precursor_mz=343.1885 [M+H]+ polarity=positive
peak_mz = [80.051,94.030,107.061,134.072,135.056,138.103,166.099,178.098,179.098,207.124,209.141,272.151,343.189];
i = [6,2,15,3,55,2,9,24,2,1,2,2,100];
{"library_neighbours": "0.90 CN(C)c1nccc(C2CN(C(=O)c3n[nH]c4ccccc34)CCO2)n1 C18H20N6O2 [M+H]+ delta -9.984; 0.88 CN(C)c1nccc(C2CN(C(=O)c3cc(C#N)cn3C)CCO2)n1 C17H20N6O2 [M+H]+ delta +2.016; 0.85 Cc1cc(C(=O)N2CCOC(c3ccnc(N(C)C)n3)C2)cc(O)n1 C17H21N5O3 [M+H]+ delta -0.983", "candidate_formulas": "C22H27FS (-1.5 ppm), C17H22N6O2 (+2.3 ppm), C22H24F2O (+5.0 ppm), C11H27ClN6O4 (+8.7 ppm); 46 CHNOPSFCl formulas within 10 ppm", "formula": "C17H22N6O2", "smiles": "Cc1ncc(C(=O)N2CCOC(c3ccnc(N(C)C)n3)C2)c(C)n1", "instrument": "Bruker timsTOF Pro 2", "collision_energy": "20/40/60 eV combined", "ccs": "179.5"}
